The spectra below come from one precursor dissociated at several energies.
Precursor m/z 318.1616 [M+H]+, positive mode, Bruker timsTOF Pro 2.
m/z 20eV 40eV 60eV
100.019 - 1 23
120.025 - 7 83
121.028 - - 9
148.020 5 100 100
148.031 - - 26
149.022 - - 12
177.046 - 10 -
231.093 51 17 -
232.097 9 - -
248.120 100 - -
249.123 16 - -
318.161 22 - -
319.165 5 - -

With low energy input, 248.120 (C13H15FN3O+) is the prominent product ion; with high energy input, 148.020 (C8H3FNO+) is.
{"formula": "C17H20FN3O2", "smiles": "CC(C)C(=O)NC1CCN(C(=O)c2ccc(F)c(C#N)c2)CC1"}
